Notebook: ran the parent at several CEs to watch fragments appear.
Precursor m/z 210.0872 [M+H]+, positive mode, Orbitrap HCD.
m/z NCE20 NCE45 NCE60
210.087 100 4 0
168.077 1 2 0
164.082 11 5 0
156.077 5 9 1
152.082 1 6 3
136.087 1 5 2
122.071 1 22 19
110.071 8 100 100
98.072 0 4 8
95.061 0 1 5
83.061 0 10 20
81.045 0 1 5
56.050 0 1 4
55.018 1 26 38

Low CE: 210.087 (C9H12N3O3+) most intense. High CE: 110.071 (C5H8N3+) most intense.
Can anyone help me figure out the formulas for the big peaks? 164.082 C8H10N3O+, 122.071 C6H8N3+, 110.071 C5H8N3+, 83.061 C4H7N2+, 55.018 C3H3O+
Anyone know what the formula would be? C9H11N3O3
Putative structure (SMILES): Cc1cc2n(n1)CCC(=O)N2CC(=O)O
